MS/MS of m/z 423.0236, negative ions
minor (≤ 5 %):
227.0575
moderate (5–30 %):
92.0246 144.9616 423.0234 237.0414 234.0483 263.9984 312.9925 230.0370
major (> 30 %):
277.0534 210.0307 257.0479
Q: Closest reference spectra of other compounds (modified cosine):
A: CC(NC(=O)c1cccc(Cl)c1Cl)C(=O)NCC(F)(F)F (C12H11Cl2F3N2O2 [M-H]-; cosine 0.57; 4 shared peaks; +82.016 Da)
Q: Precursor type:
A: [M-H]-
Q: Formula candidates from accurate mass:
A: C18H12Cl2F2N4O2 (+0.8 ppm), C11H13F5N4O4S2 (+2.4 ppm), C15H8F3N6O4P (+2.8 ppm); 330 CHNOPSFCl formulas within 10 ppm
Q: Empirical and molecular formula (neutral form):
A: C18H12Cl2F2N4O2
Q: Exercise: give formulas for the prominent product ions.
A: 257.0479 C12H6FN4O2-; 237.0414 C12H5N4O2-; 210.0307 C11H4N3O2-; 144.9616 C6H3Cl2-; 92.0246 C4H2N3-
Q: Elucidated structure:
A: O=C(Nc1cnn(C(F)F)c1)c1ccc(NC(=O)c2cc(Cl)cc(Cl)c2)cc1
Q: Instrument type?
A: Bruker timsTOF Pro 2
Q: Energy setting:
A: 40 eV
Q: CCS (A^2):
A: 215.4
